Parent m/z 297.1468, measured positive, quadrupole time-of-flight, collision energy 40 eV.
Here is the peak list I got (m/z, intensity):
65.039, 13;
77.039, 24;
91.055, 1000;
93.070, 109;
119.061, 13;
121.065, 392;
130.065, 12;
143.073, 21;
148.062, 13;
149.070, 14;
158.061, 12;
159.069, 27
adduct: [M+H]+
candidate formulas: C13H21N4O2P (-2.3 ppm), C15H16N6O (+3.3 ppm), C15H24N2S2 (+4.8 ppm), C10H22FN4O3P (-6.2 ppm), C20H18F2 (+6.3 ppm); 31 CHNOPSFCl formulas within 10 ppm
formula: C15H16N6O
fragments: 121.065 C8H9O+, 93.070 C7H9+, 91.055 C7H7+
diagnostic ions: 91.055 = benzyl/tropylium; 77.039 = phenyl
smiles: COc1ccccc1CN(c1ccc2nnnn2n1)C1CC1
name: N-cyclopropyl-N-[(2-methoxyphenyl)methyl]-[1,2,3,4]tetrazolo[1,5-b]pyridazin-6-amine
